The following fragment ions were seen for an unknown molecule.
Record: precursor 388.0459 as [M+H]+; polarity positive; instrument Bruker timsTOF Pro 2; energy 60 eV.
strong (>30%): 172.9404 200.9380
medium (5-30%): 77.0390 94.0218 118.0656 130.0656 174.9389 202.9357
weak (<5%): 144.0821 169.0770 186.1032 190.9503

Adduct [M+H]+ -> M = 388.0459 - 1.0073 = 387.0386 Da
The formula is C18H15BrFN3O (+1.0 ppm, RDBE 12).
Fragment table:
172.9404 C6H3BrF+, loss of C12H13N3O
94.0218 C6H3F+, loss of C12H13BrN3O
77.0390 C6H5+, loss of C12H11BrFN3O; phenyl
Here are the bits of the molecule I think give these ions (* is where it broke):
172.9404 *c1ccc(Br)c(F)c1
94.0218 *c1ccc(*)c(F)c1
77.0390 *c1ccccc1
Annotation: Cc1nn(-c2ccccc2)c(C)c1NC(=O)c1ccc(Br)c(F)c1, C18H15BrFN3O
